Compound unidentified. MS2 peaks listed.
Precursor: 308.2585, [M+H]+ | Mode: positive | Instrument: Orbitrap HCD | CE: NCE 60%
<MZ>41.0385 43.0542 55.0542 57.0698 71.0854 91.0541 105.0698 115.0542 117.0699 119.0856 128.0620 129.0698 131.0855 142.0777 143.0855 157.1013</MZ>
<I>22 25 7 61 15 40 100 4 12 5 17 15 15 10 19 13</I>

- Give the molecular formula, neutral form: C19H33NO2
- Assigned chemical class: Organonitrogen compounds / Amines
- Structure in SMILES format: CCCCCCCCc1ccc(CCC(N)(CO)CO)cc1
- Name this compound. Fingolimod
